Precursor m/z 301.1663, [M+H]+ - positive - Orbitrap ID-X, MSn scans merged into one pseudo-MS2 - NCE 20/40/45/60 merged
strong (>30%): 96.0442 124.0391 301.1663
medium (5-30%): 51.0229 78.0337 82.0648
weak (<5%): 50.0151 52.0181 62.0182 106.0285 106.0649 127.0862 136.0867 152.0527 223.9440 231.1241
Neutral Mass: 300.1586
Precursor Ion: C16H21N4O2+
Fragments: 96.0442 C5H6NO+; 78.0337 C5H4N+; 51.0229 C4H3+
Formula: C16H20N4O2
Rdbe: 9
Groups: amide, pyridine, piperidine
Smiles: CC(C)c1nnc(C2CCN(C(=O)c3ccccn3)CC2)o1
